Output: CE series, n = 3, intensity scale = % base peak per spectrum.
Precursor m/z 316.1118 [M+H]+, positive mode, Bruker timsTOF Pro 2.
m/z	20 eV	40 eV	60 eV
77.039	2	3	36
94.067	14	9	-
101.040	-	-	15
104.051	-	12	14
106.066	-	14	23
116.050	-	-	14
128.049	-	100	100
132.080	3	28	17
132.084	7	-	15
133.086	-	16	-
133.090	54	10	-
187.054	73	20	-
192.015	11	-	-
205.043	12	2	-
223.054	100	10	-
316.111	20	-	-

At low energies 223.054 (C10H11N2O2S+) dominates the spectrum; 128.049 (C9H6N+) does so at high energies.
Fragments: 223.054 C10H11N2O2S+, 205.043 C10H9N2OS+, 187.054 C7H11N2O2S+, 128.049 C9H6N+, 106.066 C7H8N+, 104.051 C7H6N+, 77.039 C6H5+
Formula: C16H17N3O2S
Smiles: CN(C(C)(C#N)C1CC1)S(=O)(=O)c1cccc2cccnc12
